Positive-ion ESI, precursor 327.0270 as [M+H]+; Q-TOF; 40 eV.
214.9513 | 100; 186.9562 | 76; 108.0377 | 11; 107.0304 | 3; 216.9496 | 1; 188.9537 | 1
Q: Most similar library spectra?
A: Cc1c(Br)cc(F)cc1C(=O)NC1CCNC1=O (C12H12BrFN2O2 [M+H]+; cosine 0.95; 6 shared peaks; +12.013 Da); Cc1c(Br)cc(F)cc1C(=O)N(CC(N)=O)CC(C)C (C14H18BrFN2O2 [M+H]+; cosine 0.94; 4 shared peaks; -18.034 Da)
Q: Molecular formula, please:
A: C12H12BrFN4O
Q: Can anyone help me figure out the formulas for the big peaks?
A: 214.9513 C8H5BrFO+; 186.9562 C7H5BrF+; 108.0377 C7H5F+; 107.0304 C7H4F+
Q: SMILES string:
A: Cc1c(Br)cc(F)cc1C(=O)NCc1cn(C)nn1
